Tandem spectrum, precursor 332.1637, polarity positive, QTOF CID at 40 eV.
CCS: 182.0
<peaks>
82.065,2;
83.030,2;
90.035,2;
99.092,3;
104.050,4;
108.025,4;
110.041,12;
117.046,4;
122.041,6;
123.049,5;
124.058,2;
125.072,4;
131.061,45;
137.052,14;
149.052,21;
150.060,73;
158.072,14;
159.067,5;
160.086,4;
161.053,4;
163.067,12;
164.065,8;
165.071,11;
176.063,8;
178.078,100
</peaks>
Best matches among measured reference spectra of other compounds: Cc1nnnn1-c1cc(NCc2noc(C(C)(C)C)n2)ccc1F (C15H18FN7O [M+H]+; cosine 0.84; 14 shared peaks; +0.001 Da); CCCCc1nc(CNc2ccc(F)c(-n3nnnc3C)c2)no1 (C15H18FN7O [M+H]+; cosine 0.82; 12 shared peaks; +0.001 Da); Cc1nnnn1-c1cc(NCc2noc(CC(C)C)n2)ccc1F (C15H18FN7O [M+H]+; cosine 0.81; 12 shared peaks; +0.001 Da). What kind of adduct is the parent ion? [M+H]+. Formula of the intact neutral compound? C15H18FN7O. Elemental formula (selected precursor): C15H19FN7O+. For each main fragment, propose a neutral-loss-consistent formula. 178.078 C9H9FN3+, 176.063 C9H7FN3+, 110.041 C6H5FN+. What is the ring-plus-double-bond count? 10. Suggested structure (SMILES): Cc1nnnn1-c1cc(NCc2nc(CC(C)C)no2)ccc1F.
